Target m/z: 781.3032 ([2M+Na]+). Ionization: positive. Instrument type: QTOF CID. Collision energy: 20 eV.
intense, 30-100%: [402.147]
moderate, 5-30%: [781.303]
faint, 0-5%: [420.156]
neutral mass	379.1566
formula	C18H25N3O4S
